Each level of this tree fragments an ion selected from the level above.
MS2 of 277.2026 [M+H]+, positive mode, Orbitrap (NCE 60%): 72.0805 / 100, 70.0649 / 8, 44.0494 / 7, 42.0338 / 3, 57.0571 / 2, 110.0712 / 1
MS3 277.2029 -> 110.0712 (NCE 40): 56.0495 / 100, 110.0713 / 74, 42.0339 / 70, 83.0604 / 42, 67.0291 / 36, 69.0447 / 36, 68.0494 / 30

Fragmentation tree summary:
C15H25N4O+ -(C10H17NO)-> C5H8N3+
1. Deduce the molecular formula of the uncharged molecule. C15H24N4O
2. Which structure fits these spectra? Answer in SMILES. CN(C)CCn1ccc(NC(=O)C2CC23CCCC3)n1
3. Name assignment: N-{1-[2-(dimethylamino)ethyl]-1H-pyrazol-3-yl}spiro[2.4]heptane-1-carboxamide
